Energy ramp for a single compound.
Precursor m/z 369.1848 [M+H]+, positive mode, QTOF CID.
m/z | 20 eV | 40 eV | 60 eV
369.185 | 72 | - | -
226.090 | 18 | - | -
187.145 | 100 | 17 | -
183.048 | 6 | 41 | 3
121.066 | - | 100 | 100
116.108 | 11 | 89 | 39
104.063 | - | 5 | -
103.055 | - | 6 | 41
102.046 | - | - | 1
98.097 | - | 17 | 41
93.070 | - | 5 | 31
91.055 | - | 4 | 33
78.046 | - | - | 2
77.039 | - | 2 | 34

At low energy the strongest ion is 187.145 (C9H19N2O2+), but at high energy 121.066 (C8H9O+) outgrows it.
Q: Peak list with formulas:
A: 226.090 C11H16NO2S+, 187.145 C9H19N2O2+, 183.048 C9H11O2S+, 121.066 C8H9O+, 116.108 C6H14NO+, 103.055 C8H7+, 98.097 C6H12N+, 91.055 C7H7+
Q: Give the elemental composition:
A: C18H28N2O4S
Q: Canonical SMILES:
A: CC1CN(C(=O)CN(C)C(C)c2ccc(S(C)(=O)=O)cc2)CC(C)O1
